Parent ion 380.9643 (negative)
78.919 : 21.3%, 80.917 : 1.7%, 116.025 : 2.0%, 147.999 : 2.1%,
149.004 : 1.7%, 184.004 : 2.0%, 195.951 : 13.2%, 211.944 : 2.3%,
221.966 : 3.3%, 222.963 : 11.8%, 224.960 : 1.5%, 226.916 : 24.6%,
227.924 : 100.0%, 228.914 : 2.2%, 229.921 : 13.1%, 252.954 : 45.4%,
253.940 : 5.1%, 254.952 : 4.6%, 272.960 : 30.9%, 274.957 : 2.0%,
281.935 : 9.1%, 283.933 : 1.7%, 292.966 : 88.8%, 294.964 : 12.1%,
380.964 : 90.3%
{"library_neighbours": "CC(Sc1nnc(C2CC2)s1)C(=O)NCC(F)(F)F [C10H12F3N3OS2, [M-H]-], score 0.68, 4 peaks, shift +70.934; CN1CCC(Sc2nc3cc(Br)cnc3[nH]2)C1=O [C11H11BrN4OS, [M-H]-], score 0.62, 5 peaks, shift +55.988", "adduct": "[M-H]-", "neutral_mass": "381.9711", "formula": "C11H10BrF3N4OS", "fragments": "281.935 C9H5BrN3OS-, 253.940 C8H5BrN3S-, 227.924 C6H3BrN3S-, 195.951 C6H3BrN3-, 78.919 Br-", "smiles": "c1nc2[nH]c(SC(C)C(=O)NCC(F)(F)F)nc2cc1Br", "instrument": "Bruker timsTOF Pro 2", "collision_energy": "stepped 20/40/60 eV", "ccs": "170.3"}
